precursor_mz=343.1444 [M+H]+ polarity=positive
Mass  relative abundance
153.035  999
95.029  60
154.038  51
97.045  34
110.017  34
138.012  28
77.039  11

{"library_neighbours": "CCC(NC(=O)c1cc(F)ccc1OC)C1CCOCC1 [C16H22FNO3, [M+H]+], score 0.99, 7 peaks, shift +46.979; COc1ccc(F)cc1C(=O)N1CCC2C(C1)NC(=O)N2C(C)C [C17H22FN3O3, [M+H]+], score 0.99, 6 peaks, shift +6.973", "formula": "C19H19FN2O3", "precursor_ion": "C19H20FN2O3+", "fragments": "153.035 C8H6FO2+; 110.017 C6H3FO+; 97.045 C6H6F+; 95.029 C6H4F+", "smiles": "COc1ccc(F)cc1C(=O)N1CCC(C(N)=O)(c2ccccc2)C1", "instrument": "Bruker timsTOF Pro 2", "collision_energy": "40 eV", "ccs": "177.8"}
